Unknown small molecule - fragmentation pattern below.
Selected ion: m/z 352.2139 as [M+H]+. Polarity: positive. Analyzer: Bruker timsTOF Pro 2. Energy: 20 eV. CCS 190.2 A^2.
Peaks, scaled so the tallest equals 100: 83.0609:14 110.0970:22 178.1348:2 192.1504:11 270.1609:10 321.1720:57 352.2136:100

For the [M+H]+ case the neutral comes to 352.2139 - 1.0073 = 351.2066 Da.
Formula: C20H25N5O, +2.0 ppm, RDBE 11 (one of 23 candidates at 10 ppm).
My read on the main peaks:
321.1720 C19H21N4O+, loss of methylamine (CH5N)
270.1609 C16H20N3O+, loss of C4H6N2
192.1504 C11H18N3+, loss of C9H8N2O
110.0970 C7H12N+, loss of C13H14N4O
83.0609 C4H7N2+, loss of C16H19N3O
Which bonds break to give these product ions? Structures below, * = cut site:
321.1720 *CCCC(CNC(=O)Cc1ccc(C#N)cc1)C(*)c1cncn1C
270.1609 *C1C(CNC(=O)Cc2ccc(C#N)cc2)CCCN1C
192.1504 *CC1CCCN(C)C1c1cncn1C
110.0970 *CC1CCCN(C)C1*
The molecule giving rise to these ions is CN1CCCC(CNC(=O)Cc2ccc(C#N)cc2)C1c1cncn1C (C20H25N5O).
